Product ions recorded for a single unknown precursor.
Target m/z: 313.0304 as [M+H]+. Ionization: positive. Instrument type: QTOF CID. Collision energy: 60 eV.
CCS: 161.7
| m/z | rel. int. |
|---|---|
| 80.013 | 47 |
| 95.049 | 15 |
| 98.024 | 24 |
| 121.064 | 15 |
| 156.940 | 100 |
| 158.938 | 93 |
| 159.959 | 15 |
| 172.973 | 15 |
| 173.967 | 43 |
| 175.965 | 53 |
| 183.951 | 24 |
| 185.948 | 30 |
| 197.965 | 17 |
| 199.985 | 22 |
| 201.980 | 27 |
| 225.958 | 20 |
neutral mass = 312.0222
precursor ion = C11H14BrN4O2+
fragments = 183.951 C5H3BrN3+; 173.967 C4H5BrN3+; 156.940 C4H2BrN2+; 98.024 C4H4NO2+; 80.013 C4H2NO+
formula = C11H13BrN4O2
rdbe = 7
groups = imide, pyrimidine, aryl bromide
smiles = CC(C)N1C(=O)CC(Nc2ncc(Br)cn2)C1=O
